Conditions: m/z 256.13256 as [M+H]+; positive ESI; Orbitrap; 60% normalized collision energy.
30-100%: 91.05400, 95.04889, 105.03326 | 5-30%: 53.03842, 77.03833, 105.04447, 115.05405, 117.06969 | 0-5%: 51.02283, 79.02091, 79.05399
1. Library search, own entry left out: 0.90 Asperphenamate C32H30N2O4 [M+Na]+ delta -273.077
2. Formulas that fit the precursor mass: C11H18ClN5 (+0.8 ppm), C16H17NO2 (-2.5 ppm), C7H19FN5O2P (-3.0 ppm), C8H19ClFN5O (-3.7 ppm); 8 CHNOPSFCl formulas within 5 ppm
3. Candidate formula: C16H17NO2
4. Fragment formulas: 117.06969 C9H9+; 115.05405 C9H7+; 105.03326 C7H5O+; 91.05400 C7H7+; 77.03833 C6H5+
5. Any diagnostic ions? 105.03326 = benzoyl, 91.05400 = benzyl/tropylium, 77.03833 = phenyl
6. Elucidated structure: O=C(NC(CO)Cc1ccccc1)c1ccccc1
7. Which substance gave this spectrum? N-benzoylphenylalaninol
